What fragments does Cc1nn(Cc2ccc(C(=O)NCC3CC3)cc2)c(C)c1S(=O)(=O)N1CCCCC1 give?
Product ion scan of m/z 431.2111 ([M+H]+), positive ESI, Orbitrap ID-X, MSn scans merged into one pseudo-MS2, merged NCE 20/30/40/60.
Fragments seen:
188.107:999 431.211:827 91.054:540 90.046:477 118.041:231 160.112:209 105.070:150 89.038:135
